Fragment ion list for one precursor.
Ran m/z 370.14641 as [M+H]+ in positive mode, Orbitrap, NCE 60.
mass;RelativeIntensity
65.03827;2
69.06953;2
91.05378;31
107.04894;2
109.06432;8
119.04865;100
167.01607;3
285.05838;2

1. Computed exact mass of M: 369.1399
2. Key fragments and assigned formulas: 119.04865 C8H7O+; 109.06432 C7H9O+; 91.05378 C7H7+
3. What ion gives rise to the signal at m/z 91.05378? C7H7+
4. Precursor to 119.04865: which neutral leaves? C13H17NO2S
5. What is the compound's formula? C21H23NO3S
6. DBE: 11
7. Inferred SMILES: COc1ccc(C(=S)N2CCCCC2)cc1OC(=O)c1cccc(C)c1
